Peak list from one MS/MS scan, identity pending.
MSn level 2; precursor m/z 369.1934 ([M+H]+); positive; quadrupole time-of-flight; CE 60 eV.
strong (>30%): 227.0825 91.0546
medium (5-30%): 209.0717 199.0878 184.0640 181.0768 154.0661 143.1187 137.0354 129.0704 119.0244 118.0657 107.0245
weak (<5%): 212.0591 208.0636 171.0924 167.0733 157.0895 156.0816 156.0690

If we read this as [M+H]+, the neutral should be 369.1934 - 1.0073 = 368.1861 Da.
10 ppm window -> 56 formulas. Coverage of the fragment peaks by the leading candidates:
C11H26FN8O3P +3.2 ppm, 67%
C20H24N4O3 +3.5 ppm, 100%
C10H22F2N10O3 +4.6 ppm, 69%
C15H25ClN8O +5.8 ppm, 83%
C20H24N4O3 accounts for the largest share of fragment intensity and is selected (+3.5 ppm, RDBE 11).
Formulas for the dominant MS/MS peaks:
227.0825 C13H11N2O2+, loss of C7H14N2O
184.0640 C11H8N2O+, loss of C9H17N2O2
137.0354 C6H5N2O2+, loss of C14H20N2O
119.0244 C6H3N2O+, loss of C14H22N2O2
91.0546 C7H7+, loss of C13H18N4O3
Interpreted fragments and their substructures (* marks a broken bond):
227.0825 *C(=O)Nc1ccc(Oc2ccc(C)cc2)nc1
184.0640 *Nc1ccc(Oc2ccc(*)cc2)nc1
137.0354 *Oc1ccc(NC(*)=O)cn1
119.0244 *C(=O)Nc1ccc(*)nc1
Pretty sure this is O1CCN2CCN(C(=O)Nc3ccc(Oc4ccc(C)cc4)nc3)CC2C1 - formula checks out as C20H24N4O3.
